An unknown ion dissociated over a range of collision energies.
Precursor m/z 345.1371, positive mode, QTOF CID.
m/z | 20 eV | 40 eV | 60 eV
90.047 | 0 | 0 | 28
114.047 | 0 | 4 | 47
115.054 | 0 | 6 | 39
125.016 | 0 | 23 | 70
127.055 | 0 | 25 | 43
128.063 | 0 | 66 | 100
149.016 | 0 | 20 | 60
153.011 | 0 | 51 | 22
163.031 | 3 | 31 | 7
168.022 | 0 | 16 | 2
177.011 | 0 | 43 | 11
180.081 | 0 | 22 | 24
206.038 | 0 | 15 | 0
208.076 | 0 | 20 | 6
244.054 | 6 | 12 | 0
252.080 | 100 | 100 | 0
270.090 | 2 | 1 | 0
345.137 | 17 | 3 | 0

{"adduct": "[M+H]+", "formula": "C19H21ClN2O2", "smiles": "C#CCN(CC#C)C(=O)c1cc(CNC(=O)C(C)(C)C)ccc1Cl"}
